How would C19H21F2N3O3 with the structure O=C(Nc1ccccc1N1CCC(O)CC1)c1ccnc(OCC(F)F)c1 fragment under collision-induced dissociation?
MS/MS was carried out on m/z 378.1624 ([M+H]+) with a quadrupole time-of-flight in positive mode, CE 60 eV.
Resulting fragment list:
83.0298 367 C2H5F2O+
103.0359 111
108.0688 87 C6H8N2+
118.0539 443
119.0614 654
130.0660 99
131.0315 246
131.0620 195
132.0689 209
133.0770 413
145.0769 308
147.0927 118
158.0421 781 C7H6F2NO+
169.0771 880
173.1085 999
186.0375 446 C8H6F2NO2+
CCS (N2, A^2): 193.4
